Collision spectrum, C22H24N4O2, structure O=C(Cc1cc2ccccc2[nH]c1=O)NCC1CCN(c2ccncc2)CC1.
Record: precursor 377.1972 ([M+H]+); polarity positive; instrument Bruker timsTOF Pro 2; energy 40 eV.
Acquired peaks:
# big peaks [> 30 %]
158.061 [C10H8NO+] 192.150 [C11H18N3+]
# mid-size peaks [5–30 %]
175.124 [C11H15N2+] 186.056 [C11H8NO2+] 377.198 [C22H25N4O2+]
# small peaks [≤ 5 %]
130.065 [C9H8N+]
Collision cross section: 195.0
